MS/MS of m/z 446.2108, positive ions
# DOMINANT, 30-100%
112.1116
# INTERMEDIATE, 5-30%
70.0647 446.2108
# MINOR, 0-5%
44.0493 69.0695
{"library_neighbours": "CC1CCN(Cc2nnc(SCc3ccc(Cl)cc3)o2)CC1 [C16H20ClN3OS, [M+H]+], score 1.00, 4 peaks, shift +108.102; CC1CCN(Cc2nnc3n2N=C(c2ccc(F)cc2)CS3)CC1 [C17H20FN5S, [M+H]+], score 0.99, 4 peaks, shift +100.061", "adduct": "[M+H]+", "neutral_mass": "445.2035", "formula": "C23H31N3O4S", "precursor_ion": "C23H32N3O4S+", "fragments": "112.1116 C7H14N+; 70.0647 C4H8N+; 69.0695 C5H9+; 44.0493 C2H6N+", "smiles": "C1OC(C)(C)Cc2c1c(C)nc1sc(C(=O)OC)c(NC(=O)CN3CCC(C)CC3)c21", "instrument": "Orbitrap ID-X", "collision_energy": "merged NCE 20/30/60"}
